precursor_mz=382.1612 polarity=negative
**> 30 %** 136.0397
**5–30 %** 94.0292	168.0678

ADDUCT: [M+HCOO]-
NEUTRAL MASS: 337.1638
CANDIDATE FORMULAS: C19H28ClNS (-0.3 ppm), C16H23N3O5 (-2.3 ppm), C16H29ClFNOS (-3.7 ppm), C14H22F3N3O3 (+5.0 ppm), C13H24FN3O6 (-5.7 ppm); 36 CHNOPSFCl formulas within 10 ppm
FORMULA: C16H23N3O5
SMILES: C(C)(CN1CCCC1=O)NC(=O)NCc1cc(C(=O)OC)c(C)o1
NAME: methyl 2-methyl-5-[({[1-(2-oxopyrrolidin-1-yl)propan-2-yl]carbamoyl}amino)methyl]furan-3-carboxylate
INSTRUMENT: Bruker timsTOF Pro 2
COLLISION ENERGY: 40 eV
CCS: 194.5
